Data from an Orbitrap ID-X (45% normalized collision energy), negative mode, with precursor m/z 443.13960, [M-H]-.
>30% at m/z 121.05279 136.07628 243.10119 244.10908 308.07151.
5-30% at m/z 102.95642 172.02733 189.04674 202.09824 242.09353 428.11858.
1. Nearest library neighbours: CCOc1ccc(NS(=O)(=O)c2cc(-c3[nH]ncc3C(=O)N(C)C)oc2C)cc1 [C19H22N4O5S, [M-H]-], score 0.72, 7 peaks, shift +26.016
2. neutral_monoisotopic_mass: 444.1467
3. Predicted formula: C21H24N4O5S
4. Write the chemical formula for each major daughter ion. 244.10908 C13H14N3O2-; 242.09353 C13H12N3O2-; 202.09824 C11H12N3O-; 136.07628 C8H10NO-
5. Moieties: amide, methoxy, aniline nitrogen, sulfonamide, benzene ring, pyrrolidine, furan
6. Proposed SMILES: COc1ccc(NS(=O)(=O)c2cc(-c3[nH]ncc3C(=O)N3CCCC3)oc2C)c(C)c1
7. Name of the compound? N-(4-METHOXY-2-METHYLPHENYL)-2-METHYL-5-[4-(PYRROLIDINE-1-CARBONYL)-1H-PYRAZOL-5-YL]FURAN-3-SULFONAMIDE
